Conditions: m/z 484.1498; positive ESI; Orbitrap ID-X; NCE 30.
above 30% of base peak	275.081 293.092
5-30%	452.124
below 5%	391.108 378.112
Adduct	[M+H]+
Neutral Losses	CH4O (methanol) to 452.124
Formula	C27H21N3O6
Smiles	COC(=O)c1ccc(C(=O)OC)c(NC(=O)c2c(-c3ccccc3)c(-c3ccccc3)n[nH]c2=O)c1
